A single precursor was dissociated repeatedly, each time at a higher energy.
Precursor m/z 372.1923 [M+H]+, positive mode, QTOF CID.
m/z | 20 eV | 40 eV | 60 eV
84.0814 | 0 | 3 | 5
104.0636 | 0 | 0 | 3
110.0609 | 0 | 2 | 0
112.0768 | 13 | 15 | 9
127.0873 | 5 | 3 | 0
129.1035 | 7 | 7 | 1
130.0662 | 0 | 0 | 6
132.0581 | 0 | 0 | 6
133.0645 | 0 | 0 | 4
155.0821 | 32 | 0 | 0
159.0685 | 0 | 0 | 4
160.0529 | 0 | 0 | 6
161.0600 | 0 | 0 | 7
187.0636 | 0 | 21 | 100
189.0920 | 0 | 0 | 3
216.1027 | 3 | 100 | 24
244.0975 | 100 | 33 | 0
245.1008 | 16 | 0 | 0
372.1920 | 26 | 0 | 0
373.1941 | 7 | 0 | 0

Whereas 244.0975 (C14H14NO3+) is the most intense fragment under gentle conditions, 187.0636 (C11H9NO2+) prevails under harsh ones.
{"fragments": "244.0975 C14H14NO3+; 216.1027 C13H14NO2+; 187.0636 C11H9NO2+; 155.0821 C7H11N2O2+; 112.0768 C6H10NO+", "formula": "C20H25N3O4", "smiles": "CCOc1cc2c(c3[nH]c(C(=O)N4CCC(C(N)=O)CC4)cc13)OC(C)C2", "name": "1-{5-ethoxy-2-methyl-2H,3H,8H-furo[3,2-g]indole-7-carbonyl}piperidine-4-carboxamide"}
